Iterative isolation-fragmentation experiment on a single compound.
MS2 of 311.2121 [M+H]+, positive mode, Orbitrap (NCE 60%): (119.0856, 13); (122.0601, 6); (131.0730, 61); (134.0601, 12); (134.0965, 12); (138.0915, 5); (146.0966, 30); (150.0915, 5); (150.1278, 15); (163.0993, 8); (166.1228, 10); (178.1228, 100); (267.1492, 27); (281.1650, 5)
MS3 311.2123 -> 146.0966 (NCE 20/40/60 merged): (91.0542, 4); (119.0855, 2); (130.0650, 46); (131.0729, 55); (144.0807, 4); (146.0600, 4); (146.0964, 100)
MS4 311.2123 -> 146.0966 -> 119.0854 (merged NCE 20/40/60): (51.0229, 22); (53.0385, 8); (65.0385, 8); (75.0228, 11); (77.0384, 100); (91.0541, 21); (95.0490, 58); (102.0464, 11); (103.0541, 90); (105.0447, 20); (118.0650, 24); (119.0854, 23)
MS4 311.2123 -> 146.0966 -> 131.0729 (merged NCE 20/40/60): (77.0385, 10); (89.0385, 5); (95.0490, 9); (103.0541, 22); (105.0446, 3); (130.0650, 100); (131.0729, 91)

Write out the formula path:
C20H27N2O+ -(C10H15NO)-> C10H12N+ -(CHN)-> C9H11+
C20H27N2O+ -(C10H15NO)-> C10H12N+ -(CH3)-> C9H9N+
Based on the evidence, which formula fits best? C20H26N2O. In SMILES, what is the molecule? c1c(N(CC)CC)ccc(C=Nc2c(C)cc(C)cc2C)c1O.
